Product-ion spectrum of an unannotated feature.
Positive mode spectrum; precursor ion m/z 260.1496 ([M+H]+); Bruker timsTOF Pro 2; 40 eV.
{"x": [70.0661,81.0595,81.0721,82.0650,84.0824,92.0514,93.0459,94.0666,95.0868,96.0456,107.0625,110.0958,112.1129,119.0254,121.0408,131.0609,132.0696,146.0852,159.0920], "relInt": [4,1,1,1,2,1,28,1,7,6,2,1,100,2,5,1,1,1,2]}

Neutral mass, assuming [M+H]+: 260.1496 - 1.0073 = 259.1423 Da.
10 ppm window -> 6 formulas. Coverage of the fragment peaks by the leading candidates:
C12H21NO5 +1.4 ppm, 73%
C13H25NS2 -2.0 ppm, 70%
C13H17N5O -3.8 ppm, 97%
C13H22FNOS +6.6 ppm, 74%
C10H18FN5O2 -8.2 ppm, 97%
Result: C13H17N5O (-3.8 ppm, RDBE 8). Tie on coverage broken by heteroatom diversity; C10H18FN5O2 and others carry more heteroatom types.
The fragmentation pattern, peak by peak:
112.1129 C7H14N+, loss of C6H4N4O
96.0456 C5H6NO+, loss of C8H12N4
95.0868 C7H11+, loss of C6H7N5O
70.0661 C4H8N+, loss of C9H10N4O
The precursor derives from 2,6-dimethyl-1-{[1,2,3,4]tetrazolo[1,5-a]pyridine-6-carbonyl}piperidine (C13H17N5O), SMILES CC1CCCC(C)N1C(=O)c1ccc2nnnn2c1.
